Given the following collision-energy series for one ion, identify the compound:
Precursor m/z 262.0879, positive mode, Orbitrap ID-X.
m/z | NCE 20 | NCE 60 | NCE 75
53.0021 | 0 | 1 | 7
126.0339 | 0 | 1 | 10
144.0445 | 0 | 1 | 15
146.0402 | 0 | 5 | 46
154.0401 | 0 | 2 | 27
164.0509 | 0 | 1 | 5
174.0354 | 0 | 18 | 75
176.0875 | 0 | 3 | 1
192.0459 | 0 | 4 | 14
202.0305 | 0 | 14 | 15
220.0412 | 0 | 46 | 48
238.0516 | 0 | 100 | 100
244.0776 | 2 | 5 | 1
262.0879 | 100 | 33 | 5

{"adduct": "[M+H]+", "fragments": "220.0412 C11H7FNO3+, 202.0305 C11H5FNO2+, 192.0459 C10H7FNO2+, 174.0354 C10H5FNO+, 146.0402 C9H5FN+, 144.0445 C9H6NO+", "formula": "C14H12FNO3", "class": "Organoheterocyclic compounds > Quinolines and derivatives > Quinoline carboxylic acids", "smiles": "CC1CCc2cc(F)cc3c(=O)c(C(=O)O)cn1c23", "name": "flumequine"}
